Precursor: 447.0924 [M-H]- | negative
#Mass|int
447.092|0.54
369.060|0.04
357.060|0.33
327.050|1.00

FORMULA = C21H20O11
FRAGMENTS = 369.060 C19H13O8-; 357.060 C18H13O8-; 327.050 C17H11O7-
CLASS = Phenylpropanoids and polyketides > Flavonoids > Flavonoid glycosides
NAME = Orientin
SMILES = O=c1cc(-c2ccc(O)c(O)c2)oc2c(C3OC(CO)C(O)C(O)C3O)c(O)cc(O)c12
REPORTED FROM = Passiflora incarnata, Vitex polygama, among others
INSTRUMENT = Orbitrap ID-X
COLLISION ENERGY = NCE 20%
